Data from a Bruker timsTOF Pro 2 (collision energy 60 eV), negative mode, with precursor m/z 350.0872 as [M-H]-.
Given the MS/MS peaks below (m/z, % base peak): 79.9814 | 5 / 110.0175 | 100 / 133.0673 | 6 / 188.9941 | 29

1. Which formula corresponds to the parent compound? C17H18FNO4S
2. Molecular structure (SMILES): COc1cc(S(=O)(=O)NCC2CCOc3ccccc32)ccc1F
